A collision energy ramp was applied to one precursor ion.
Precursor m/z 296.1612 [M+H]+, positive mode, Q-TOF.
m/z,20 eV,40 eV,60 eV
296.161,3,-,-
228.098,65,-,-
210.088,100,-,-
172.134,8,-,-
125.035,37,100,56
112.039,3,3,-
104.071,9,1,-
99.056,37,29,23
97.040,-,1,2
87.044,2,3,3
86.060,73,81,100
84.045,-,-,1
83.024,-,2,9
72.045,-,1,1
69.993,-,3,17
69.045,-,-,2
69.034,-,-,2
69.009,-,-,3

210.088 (C9H12N3O3+) rules the low-energy spectrum, and 86.060 (C4H8NO+) rules the high-energy one.
1. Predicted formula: C14H21N3O4
2. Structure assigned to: cyclopentyl 4-{[(5-methyl-1,2-oxazol-3-yl)carbamoyl]amino}butanoate
3. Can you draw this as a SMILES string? c1(C)cc(NC(=O)NCCCC(=O)OC2CCCC2)no1
